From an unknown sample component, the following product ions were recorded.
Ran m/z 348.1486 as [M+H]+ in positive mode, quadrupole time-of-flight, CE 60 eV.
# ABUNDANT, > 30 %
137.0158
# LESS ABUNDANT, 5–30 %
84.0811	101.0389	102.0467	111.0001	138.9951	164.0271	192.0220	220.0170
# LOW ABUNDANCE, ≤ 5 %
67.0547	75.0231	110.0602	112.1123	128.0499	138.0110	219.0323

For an [M+H]+ ion, the uncharged species has mass 348.1486 - 1.0073 = 347.1413 Da.
10 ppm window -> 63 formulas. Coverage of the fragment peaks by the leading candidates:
C11H22ClN9S +1.7 ppm, 96%
C13H19F2N5O4 +2.3 ppm, 99%
C18H22ClN3O2 +3.7 ppm, 100%
C17H22N3O3P +4.2 ppm, 100%
Fragment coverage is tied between C18H22ClN3O2 and C17H22N3O3P; the assignment is C18H22ClN3O2 (+3.7 ppm, RDBE 9).
Formulas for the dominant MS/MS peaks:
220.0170 C11H7ClNO2+, loss of C7H16N2
192.0220 C10H7ClNO+, loss of C8H16N2O
164.0271 C9H7ClN+, loss of C9H16N2O2
111.0001 C6H4Cl+, loss of C12H19N3O2
84.0811 C5H10N+, loss of C13H13ClN2O2
Candidate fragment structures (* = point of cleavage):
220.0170 *C(=O)Cc1coc(-c2ccc(Cl)cc2)n1
192.0220 *Cc1coc(-c2ccc(Cl)cc2)n1
111.0001 *c1ccc(Cl)cc1
Compound: 2-[2-(4-chlorophenyl)-1,3-oxazol-4-yl]-N-[(1R,2R)-2-(dimethylamino)cyclopentyl]acetamide. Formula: C18H22ClN3O2. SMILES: c1(-c2ccc(Cl)cc2)nc(CC(=O)NC2CCCC2N(C)C)co1.
